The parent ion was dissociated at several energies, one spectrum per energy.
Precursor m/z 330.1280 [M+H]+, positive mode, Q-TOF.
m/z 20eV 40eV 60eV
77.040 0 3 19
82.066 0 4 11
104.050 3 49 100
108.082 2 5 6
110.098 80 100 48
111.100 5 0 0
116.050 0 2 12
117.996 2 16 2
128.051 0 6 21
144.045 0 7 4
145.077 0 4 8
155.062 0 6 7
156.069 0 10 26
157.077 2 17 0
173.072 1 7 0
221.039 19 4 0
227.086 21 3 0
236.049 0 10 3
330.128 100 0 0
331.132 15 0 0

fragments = 236.049 C10H10N3O2S+, 221.039 C10H9N2O2S+, 157.077 C10H9N2+, 156.069 C10H8N2+, 117.996 C3H4NO2S+, 110.098 C7H12N+, 82.066 C5H8N+, 77.040 C6H5+
formula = C17H19N3O2S
smiles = c1(S(=O)(=O)N2CCCC3(CC3)C2)cnc(-c2ccccc2)nc1
